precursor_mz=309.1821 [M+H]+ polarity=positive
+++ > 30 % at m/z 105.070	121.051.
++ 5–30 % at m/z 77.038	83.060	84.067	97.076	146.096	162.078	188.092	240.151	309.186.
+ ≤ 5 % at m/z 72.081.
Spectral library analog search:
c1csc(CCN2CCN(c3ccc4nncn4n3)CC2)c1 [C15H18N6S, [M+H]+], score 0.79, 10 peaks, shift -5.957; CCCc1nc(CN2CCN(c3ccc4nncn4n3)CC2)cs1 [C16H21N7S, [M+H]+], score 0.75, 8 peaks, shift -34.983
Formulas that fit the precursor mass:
C17H20N6 (-0.4 ppm), C9H24N8O2S (+1.7 ppm), C11H25ClN6O2 (+6.7 ppm), C10H25N6O3P (+7.3 ppm), C16H27ClF2O (+9.7 ppm); 23 CHNOPSFCl formulas within 10 ppm
Which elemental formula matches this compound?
C17H20N6
Top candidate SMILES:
N1(CCc2ccccc2)CCN(c2ccc3nncn3n2)CC1
Instrument:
Bruker timsTOF Pro 2
Which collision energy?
40 eV
Collision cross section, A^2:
180.8
